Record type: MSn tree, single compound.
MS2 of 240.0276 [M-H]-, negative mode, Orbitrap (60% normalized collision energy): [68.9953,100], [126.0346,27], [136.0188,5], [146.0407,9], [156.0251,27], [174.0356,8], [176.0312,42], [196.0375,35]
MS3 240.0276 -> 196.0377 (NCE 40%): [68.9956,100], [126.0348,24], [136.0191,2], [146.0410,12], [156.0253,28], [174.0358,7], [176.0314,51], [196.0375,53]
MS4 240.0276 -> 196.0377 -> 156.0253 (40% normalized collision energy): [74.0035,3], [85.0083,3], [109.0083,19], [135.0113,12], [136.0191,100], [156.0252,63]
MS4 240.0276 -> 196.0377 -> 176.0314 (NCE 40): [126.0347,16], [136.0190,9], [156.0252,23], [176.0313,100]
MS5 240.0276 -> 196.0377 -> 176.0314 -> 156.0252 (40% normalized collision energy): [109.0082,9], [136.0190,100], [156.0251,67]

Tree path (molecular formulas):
C11H5F3NO2- -(CO2)-> C10H5F3N- -(F2H2)-> C10H3FN-
C11H5F3NO2- -(CO2)-> C10H5F3N- -(FH)-> C10H4F2N- -(FH)-> C10H3FN-
FORMULA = C11H6F3NO2
SMILES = C(F)(F)(F)c1c(C(=O)O)cnc2ccccc12
